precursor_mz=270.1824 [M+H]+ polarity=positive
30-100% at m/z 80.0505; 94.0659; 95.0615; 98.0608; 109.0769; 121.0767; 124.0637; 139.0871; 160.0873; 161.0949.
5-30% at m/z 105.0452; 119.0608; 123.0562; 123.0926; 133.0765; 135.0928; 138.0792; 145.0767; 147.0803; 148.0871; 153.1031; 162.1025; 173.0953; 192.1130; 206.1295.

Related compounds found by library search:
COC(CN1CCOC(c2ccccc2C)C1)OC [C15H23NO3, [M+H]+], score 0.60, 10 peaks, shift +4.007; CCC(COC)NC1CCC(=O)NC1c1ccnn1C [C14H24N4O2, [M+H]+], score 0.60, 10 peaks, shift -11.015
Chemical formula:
C13H23N3O3
Assign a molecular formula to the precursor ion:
C13H24N3O3+
Key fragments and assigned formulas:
160.0873 C9H10N3+, 121.0767 C7H9N2+, 109.0769 C6H9N2+, 98.0608 C5H8NO+, 95.0615 C5H7N2+
Putative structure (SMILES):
COC(CN1CCOC(C)(c2cnn(C)c2)C1)OC
MS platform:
Bruker timsTOF Pro 2
Collision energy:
40 eV
